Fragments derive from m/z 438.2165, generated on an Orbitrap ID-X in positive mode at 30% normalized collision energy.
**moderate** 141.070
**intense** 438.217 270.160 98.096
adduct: [M+H]+
formula: C28H27N3O2
smiles: O=C(Cc1cccc2ccccc12)N1CCC(Cn2nc(-c3ccccc3)ccc2=O)CC1
name: 2-({1-[2-(naphthalen-1-yl)acetyl]piperidin-4-yl}methyl)-6-phenyl-2,3-dihydropyridazin-3-one
